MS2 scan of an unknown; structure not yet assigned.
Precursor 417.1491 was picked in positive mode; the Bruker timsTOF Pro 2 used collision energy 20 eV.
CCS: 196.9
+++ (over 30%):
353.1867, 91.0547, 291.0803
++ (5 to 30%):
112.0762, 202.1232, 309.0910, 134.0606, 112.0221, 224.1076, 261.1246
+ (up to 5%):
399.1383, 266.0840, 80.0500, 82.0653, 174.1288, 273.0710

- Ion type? [M+H]+
- Monoisotopic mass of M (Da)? 416.1406
- Calculated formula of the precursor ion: C21H25N2O5S+
- Note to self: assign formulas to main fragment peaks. 309.0910 C14H17N2O4S+; 291.0803 C14H15N2O3S+; 202.1232 C13H16NO+; 112.0762 C6H10NO+; 91.0547 C7H7+
- So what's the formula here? C21H24N2O5S
- Which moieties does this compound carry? carboxylic acid, amide, sulfonamide, benzene ring, piperidine
- Which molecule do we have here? 2-methyl-4-(1-phenylmethanesulfonylpiperidine-4-amido)benzoic acid
- Annotated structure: Cc1cc(NC(=O)C2CCN(S(=O)(=O)Cc3ccccc3)CC2)ccc1C(=O)O
